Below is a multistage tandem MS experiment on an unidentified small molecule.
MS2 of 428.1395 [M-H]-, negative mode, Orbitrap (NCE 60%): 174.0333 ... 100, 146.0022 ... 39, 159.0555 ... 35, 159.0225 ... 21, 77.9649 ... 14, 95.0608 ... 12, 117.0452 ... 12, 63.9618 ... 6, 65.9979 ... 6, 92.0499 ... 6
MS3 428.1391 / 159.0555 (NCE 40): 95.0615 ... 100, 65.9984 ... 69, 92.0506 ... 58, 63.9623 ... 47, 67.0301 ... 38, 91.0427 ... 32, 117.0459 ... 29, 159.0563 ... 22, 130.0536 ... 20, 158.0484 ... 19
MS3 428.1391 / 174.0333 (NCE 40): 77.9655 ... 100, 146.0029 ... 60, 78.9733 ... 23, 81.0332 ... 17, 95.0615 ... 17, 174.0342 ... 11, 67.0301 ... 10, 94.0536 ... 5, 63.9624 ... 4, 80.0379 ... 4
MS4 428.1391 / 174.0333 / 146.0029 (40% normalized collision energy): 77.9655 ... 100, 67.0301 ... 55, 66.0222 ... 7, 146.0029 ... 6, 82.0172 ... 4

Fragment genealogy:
C20H22N5O4S-, minus C15H14N2O2 gives C5H8N3O2S-, minus C2H4 gives C3H4N3O2S-
1. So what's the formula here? C20H23N5O4S
2. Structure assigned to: 1-[(1-ETHYL-1H-IMIDAZOL-4-YL)SULFONYL]-N-[3-(1,2-OXAZOL-5-YL)PHENYL]PIPERIDINE-4-CARBOXAMIDE
3. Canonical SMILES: CCn1cnc(S(=O)(=O)N2CCC(C(=O)Nc3cccc(-c4ccno4)c3)CC2)c1
